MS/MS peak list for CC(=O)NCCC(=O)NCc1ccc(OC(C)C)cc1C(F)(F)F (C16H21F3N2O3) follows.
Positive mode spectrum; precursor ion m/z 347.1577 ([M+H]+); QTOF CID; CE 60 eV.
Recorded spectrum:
125.0402 ... 0.139
127.0359 ... 0.171 <C7H5F2+>
175.0372 ... 1.000 <C8H6F3O+>
CCS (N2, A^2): 185.1
